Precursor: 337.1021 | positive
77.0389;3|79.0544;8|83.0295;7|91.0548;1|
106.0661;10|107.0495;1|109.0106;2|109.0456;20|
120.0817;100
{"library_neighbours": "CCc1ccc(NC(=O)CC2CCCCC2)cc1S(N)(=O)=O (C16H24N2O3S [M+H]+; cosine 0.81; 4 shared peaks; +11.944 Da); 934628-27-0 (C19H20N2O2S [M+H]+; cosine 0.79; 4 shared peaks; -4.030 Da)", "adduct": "[M+H]+", "neutral_mass": "336.0944", "formula": "C16H17FN2O3S", "precursor_ion": "C16H18FN2O3S+", "smiles": "c1cc(F)cc(S(=O)(=O)NC(C(=O)NC)c2ccccc2)c1C", "instrument": "Bruker timsTOF Pro 2", "collision_energy": "60 eV", "ccs": "172.0"}
